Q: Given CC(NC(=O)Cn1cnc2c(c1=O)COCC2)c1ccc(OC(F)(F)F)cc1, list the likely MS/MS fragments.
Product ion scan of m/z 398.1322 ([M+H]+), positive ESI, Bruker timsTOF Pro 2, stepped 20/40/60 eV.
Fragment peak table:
dominant (30-100%): 189.053 [C9H8F3O+],398.133 [C18H19F3N3O4+]
intermediate (5-30%): 103.055 [C8H7+],123.056,153.067,180.078,368.122 [C17H17F3N3O3+]
minor (0-5%): 77.039 [C6H5+]
